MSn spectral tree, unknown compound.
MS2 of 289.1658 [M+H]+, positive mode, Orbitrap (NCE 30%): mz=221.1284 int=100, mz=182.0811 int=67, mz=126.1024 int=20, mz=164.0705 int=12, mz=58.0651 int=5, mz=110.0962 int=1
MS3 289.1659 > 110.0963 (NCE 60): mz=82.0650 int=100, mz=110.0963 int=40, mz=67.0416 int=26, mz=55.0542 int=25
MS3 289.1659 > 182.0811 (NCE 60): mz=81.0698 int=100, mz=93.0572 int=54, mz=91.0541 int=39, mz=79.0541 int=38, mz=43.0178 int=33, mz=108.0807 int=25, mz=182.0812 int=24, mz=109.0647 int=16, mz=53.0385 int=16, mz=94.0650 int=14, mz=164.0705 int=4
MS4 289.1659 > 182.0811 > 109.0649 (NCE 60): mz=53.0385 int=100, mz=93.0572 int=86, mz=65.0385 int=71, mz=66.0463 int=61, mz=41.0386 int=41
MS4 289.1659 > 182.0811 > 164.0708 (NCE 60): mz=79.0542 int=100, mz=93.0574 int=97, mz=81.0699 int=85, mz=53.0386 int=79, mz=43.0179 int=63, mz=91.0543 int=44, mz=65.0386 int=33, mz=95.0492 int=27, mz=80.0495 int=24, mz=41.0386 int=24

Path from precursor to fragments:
C15H21N4O2+ -(C8H9N3O2)-> C7H12N+
- Formula: C15H20N4O2
- SMILES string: CCc1[nH]c(=O)c(C(=O)N(C)CCn2cccn2)cc1C
